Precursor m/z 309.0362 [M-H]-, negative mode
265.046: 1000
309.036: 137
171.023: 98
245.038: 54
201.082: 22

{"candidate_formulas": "C11H5F3N6O2 (+2.8 ppm), C13H11FN2O4S (+3.6 ppm), C21H10OS (-5.7 ppm), C10H15O9P (-6.1 ppm); 84 CHNOPSFCl formulas within 10 ppm", "formula": "C13H11FN2O4S", "fragments": "265.046 C12H10FN2O2S-; 245.038 C12H9N2O2S-; 171.023 C6H7N2O2S-", "smiles": "OC(=O)c1ccc(F)c(S(=O)(=O)NCc2ccccn2)c1", "instrument": "Bruker timsTOF Pro 2", "collision_energy": "20 eV", "ccs": "159.7"}
